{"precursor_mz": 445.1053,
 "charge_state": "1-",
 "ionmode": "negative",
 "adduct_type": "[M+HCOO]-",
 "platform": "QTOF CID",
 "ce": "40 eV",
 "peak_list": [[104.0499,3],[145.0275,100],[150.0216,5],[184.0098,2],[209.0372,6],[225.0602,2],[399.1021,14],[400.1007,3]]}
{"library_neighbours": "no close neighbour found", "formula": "C18H19F3N2O3S", "groups": "aniline nitrogen, sulfonamide, benzene ring, morpholine, trifluoromethyl", "smiles": "O=S(=O)(c1cccc(NCc2ccccc2C(F)(F)F)c1)N1CCOCC1"}
